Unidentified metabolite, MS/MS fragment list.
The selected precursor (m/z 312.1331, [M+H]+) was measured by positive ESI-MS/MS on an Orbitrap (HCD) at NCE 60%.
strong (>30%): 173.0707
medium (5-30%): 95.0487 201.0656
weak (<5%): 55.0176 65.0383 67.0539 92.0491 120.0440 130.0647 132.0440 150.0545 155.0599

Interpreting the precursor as [M+H]+ gives M = 312.1331 - 1.0073, i.e. 311.1258 Da.
5 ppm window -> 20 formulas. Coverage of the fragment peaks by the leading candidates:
C11H18N7O2P -0.4 ppm, 100%
C10H14FN9O2 +1.2 ppm, 100%
C17H17N3O3 -3.8 ppm, 100%
Equal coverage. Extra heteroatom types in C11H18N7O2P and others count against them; C17H17N3O3 stands (-3.8 ppm, RDBE 11).
Observed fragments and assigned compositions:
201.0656 C11H9N2O2+, loss of C6H9NO
173.0707 C10H9N2O+, loss of C7H9NO2
132.0440 C8H6NO+, loss of C9H12N2O2
130.0647 C9H8N+, loss of C8H10N2O3
95.0487 C6H7O+, loss of C11H11N3O2
67.0539 C5H7+, loss of C12H11N3O3
Assign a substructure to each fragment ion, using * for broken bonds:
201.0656 *C(=O)CCc1nc(=O)c2ccccc2[nH]1
173.0707 *CCc1nc(=O)c2ccccc2[nH]1
95.0487 *CCc1ccco1
Our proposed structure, O=C(CCc1nc(=O)c2ccccc2[nH]1)NCCc1ccco1, matches the formula C17H17N3O3.
